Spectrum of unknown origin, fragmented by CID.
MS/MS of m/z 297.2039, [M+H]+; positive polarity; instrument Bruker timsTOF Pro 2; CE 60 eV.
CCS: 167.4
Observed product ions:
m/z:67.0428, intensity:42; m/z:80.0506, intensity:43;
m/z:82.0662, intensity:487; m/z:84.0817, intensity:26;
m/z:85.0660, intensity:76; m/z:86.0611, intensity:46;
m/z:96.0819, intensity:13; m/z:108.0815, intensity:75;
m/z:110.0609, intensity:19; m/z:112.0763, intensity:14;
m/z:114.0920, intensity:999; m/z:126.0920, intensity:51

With [M+H]+ as the ion type, we get M = 297.2039 - 1.0073 = 296.1966.
Candidate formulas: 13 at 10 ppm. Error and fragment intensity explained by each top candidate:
C13H24N6O2 +1.9 ppm, 100%
C10H25FN6O3 -2.0 ppm, 68%
C11H29N4O3P -3.7 ppm, 63%
C17H28O4 -7.2 ppm, 4%
C10H28N6O2S -9.5 ppm, 61%
On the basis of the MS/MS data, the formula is C13H24N6O2 (+1.9 ppm; 5 rings and double bonds).
Assigned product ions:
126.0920 C7H12NO+, loss of C6H13N5O
114.0920 C6H12NO+, loss of C7H13N5O
108.0815 C7H10N+, loss of C6H15N5O2
85.0660 C5H9O+, loss of C8H16N6O
82.0662 C5H8N+, loss of C8H17N5O2
Assign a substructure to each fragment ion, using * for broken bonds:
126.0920 *CN1CCCC1(*)COC
114.0920 *N1CCCC1(*)COC
Structure: C1CN(Cc2nnnn2C(C)(C)C)C(COC)(C(N)=O)C1 (C13H24N6O2).
